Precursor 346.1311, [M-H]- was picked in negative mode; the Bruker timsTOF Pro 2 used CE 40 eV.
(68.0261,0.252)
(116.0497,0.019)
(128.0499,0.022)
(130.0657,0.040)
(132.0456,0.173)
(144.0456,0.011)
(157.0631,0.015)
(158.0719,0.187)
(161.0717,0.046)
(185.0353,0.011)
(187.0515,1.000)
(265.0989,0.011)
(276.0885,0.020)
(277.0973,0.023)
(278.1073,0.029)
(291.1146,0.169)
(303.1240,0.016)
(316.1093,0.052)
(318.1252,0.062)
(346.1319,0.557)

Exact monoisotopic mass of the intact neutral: 347.1382. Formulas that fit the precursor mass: C19H17N5O2 (+0.4 ppm), C13H22ClF4N3O (-1.1 ppm), C13H24F3NO4S (+1.6 ppm), C9H24ClFN7O2P (-5.2 ppm); 60 CHNOPSFCl formulas within 10 ppm. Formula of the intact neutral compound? C19H17N5O2. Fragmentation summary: 318.1252 C19H16N3O2-, 187.0515 C10H7N2O2-, 158.0719 C9H8N3-, 132.0456 C8H6NO-, 68.0261 C2H2N3-. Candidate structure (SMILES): O=C(Nc1ccc2c(c1)C(=O)NCC2)c1ccc(Cn2cncn2)cc1. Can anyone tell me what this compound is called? N-(1-oxo-1,2,3,4-tetrahydroisoquinolin-7-yl)-4-[(1H-1,2,4-triazol-1-yl)methyl]benzamide.
